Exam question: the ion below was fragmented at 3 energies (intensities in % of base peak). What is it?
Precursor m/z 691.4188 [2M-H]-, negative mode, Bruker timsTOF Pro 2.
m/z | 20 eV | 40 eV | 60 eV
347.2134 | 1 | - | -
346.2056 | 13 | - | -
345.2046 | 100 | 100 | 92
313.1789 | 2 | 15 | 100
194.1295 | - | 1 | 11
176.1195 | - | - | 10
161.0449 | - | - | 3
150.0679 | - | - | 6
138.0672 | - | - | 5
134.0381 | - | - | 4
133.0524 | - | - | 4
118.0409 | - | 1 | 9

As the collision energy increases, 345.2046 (C17H25N6O2-) gives way to 313.1789 (C16H21N6O-) as the dominant ion.
formula: C17H26N6O2
smiles: CCC(CC)n1nc(C)cc1C(=O)N1CC(OC)CC1c1ncn[nH]1
